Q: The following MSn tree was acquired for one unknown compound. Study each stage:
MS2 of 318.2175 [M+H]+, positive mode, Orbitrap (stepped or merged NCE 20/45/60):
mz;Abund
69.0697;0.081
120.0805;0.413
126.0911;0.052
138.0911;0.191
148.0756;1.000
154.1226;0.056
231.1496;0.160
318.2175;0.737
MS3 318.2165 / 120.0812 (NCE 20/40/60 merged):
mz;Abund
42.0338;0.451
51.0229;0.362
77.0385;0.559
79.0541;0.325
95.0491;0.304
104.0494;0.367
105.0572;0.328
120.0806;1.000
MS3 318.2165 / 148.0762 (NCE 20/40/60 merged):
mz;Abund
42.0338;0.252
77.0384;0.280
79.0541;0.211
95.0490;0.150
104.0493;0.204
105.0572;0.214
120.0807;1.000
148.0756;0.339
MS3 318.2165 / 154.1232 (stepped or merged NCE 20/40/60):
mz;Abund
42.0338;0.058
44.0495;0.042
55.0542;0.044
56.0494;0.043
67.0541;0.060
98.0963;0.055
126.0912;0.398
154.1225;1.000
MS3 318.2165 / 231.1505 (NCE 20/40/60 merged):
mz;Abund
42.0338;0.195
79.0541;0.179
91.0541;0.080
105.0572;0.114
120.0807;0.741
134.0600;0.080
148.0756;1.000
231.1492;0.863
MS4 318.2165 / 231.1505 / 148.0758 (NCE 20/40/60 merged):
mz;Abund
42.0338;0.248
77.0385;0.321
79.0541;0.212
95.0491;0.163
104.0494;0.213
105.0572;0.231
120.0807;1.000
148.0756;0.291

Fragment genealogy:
C18H28N3O2+, minus C10H18N2O2 gives C8H10N+
C18H28N3O2+, minus C9H18N2O gives C9H10NO+
C18H28N3O2+, minus C9H12N2O gives C9H16NO+
C18H28N3O2+, minus C4H9NO gives C14H19N2O+, minus C5H9N gives C9H10NO+
formula	C18H27N3O2
smiles	CN(C)c1cccc(C(=O)NCC2(N3CCOCC3)CCC2)c1
